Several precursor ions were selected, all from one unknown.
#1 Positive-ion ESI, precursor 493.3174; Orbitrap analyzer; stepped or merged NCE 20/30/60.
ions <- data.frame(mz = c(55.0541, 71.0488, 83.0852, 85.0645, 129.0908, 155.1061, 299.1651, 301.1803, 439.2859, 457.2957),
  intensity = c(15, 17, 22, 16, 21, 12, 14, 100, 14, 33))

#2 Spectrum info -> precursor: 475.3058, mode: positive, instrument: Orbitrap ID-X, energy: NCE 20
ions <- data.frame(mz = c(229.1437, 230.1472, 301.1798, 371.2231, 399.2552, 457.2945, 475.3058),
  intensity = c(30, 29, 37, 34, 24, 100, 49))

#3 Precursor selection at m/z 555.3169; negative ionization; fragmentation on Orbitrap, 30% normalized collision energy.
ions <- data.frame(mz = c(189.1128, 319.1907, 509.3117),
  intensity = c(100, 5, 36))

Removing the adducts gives 510.3207 from 493.3174 as [M+H-H2O]+; 510.3197 from 475.3058 as [M+H-2H2O]+; 510.3187 from 555.3169 as [M+HCOO]-.
State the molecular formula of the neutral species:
C28H46O8
Major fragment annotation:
from the [M+HCOO]- precursor, 509.3117 C28H45O8-, 319.1907 C19H27O4-, 189.1128 C9H17O4-
Which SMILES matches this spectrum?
CC(CC(O)C(C)(O)C1CCC2(O)C3=CC(=O)C4CC(O)C(O)CC4(C)C3CCC12C)C(C)(O)CO
